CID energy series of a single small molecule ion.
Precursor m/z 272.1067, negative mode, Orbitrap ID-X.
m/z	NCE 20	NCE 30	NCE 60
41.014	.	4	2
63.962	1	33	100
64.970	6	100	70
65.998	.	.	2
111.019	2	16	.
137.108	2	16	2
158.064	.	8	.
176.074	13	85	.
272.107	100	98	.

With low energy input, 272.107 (C11H18N3O3S-) is the prominent product ion; with high energy input, 63.962 (O2S-) is.
ADDUCT: [M-H]-
FORMULA: C11H19N3O3S
NAME: 3-amino-N-(2,2-dimethylcyclopentyl)-5-methyl-1,2-oxazole-4-sulfonamide
SMILES: Cc1onc(N)c1S(=O)(=O)NC1CCCC1(C)C
